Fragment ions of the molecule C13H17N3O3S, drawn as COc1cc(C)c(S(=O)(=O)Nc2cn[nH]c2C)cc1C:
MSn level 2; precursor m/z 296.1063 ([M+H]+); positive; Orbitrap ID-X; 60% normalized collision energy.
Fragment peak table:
42.034 27
43.041 4
56.037 100
70.052 14
79.054 5
91.054 4 C7H7+
96.055 19 C4H6N3+
97.063 9 C4H7N3+
105.070 5 C8H9+
122.072 22
123.026 4 C7H7S+
135.080 5 C9H11O+
